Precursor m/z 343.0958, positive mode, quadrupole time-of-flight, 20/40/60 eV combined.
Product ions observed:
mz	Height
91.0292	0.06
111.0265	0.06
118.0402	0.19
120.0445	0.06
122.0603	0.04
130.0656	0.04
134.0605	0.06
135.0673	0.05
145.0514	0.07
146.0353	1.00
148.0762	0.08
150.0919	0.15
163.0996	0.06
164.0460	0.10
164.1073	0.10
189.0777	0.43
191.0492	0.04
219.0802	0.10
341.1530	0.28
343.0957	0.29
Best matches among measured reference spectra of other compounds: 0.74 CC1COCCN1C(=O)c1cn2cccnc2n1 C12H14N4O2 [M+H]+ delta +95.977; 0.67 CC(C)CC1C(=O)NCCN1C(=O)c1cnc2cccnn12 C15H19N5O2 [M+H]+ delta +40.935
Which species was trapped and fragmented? [M+H]+
neutral_monoisotopic_mass: 342.0884
Possible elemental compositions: C17H15ClN4O2 (+0.5 ppm), C23H15FS (+2.0 ppm), C15H11FN6O3 (+2.5 ppm); 103 CHNOPSFCl formulas within 10 ppm
Empirical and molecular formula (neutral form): C17H15ClN4O2
Note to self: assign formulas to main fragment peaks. 189.0777 C9H9N4O+, 146.0353 C7H4N3O+, 118.0402 C6H4N3+
Molecular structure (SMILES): O=C(c1cn2cccnc2n1)N1CCOC(c2ccccc2Cl)C1
